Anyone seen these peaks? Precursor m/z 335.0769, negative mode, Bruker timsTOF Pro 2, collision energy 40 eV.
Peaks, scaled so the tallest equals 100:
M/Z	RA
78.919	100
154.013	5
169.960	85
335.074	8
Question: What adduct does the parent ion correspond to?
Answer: [M-H]-
Question: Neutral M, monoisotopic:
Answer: 336.0837
Question: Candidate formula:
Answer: C16H21BrN2O
Question: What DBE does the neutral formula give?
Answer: 7
Question: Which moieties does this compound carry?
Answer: amide, secondary amine, benzene ring, aryl bromide
Question: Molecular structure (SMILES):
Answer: CC(NCC(=O)Nc1cccc(Br)c1)C1CC1C1CC1
